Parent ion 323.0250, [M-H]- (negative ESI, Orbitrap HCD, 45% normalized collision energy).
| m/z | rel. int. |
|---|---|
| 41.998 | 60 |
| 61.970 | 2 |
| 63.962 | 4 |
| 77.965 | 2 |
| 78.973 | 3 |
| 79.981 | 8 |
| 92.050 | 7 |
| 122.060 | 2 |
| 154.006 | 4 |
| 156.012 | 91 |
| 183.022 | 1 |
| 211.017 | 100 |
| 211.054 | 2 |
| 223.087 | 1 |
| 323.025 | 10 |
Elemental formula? C14H13ClN2O3S. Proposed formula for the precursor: C14H12ClN2O3S-. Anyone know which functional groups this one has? amide; sulfonamide; benzene ring; aryl chloride. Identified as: 2-chloro-N-(4-sulfamoylbenzyl)benzamide. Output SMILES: NS(=O)(=O)c1ccc(CNC(=O)c2ccccc2Cl)cc1.
